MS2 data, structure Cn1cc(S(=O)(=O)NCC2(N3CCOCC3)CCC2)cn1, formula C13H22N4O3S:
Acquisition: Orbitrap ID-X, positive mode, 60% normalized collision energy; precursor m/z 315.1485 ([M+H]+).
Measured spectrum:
large (over 30%): 145.0063 [C4H5N2O2S+]
medium (5 to 30%): 42.0337 [C2H4N+]; 67.0539 [C5H7+]; 70.0648 [C4H8N+]; 88.0753 [C4H10NO+]; 97.0393; 109.0505; 126.0910 [C7H12NO+]
small (up to 5%): 82.0648 [C5H8N+]; 83.0600 [C4H7N2+]; 100.0754 [C5H10NO+]; 154.1222 [C9H16NO+]
